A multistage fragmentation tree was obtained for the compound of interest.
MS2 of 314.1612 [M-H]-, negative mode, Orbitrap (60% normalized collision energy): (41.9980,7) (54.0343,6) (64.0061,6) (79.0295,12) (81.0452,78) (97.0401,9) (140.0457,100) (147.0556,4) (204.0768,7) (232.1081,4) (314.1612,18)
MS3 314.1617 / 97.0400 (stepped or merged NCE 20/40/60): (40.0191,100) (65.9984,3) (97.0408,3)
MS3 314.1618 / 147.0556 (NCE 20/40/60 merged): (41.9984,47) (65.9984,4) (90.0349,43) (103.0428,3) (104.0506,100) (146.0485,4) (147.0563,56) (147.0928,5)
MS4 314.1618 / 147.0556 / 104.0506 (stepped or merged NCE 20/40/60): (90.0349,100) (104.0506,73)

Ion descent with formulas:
C16H20N5O2-, minus C12H15N3O gives C4H5N2O-
FORMULA: C16H21N5O2
SMILES: Cc1cnn(C2CC3CCC(C2)N3c2cc(=O)n(C)c(=O)[nH]2)c1
